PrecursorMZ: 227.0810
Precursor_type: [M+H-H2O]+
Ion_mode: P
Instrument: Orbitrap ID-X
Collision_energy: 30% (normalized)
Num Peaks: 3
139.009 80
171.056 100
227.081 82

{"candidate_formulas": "C13H12N2O3 (-2.1 ppm), C7H13N6O2P (+2.2 ppm), C8H12F4N2O2 (+3.3 ppm); 8 CHNOPSFCl formulas within 5 ppm", "formula": "C13H12N2O3", "fragments": "171.056 C10H7N2O+", "smiles": "O=C(O)c1nc(-c2ccccc2)n2c1COCC2"}
